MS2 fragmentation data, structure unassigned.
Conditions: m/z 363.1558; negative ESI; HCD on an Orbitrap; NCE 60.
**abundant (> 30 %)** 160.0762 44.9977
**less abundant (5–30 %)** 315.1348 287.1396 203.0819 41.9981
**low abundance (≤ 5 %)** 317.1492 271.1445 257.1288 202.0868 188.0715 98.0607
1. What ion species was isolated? [M+HCOO]-
2. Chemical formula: C17H22N2O4
3. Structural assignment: O=C(NC1(CO)CCOCC1)c1cccc(N2CCCC2=O)c1
